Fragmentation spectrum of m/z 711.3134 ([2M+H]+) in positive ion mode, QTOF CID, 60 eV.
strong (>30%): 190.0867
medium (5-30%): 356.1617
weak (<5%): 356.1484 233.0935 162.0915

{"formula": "C19H21N3O4", "fragments": "356.1617 C19H22N3O4+, 190.0867 C11H12NO2+", "smiles": "COc1cccc(N2CC(NC(=O)c3noc4c3CCCC4)CC2=O)c1"}
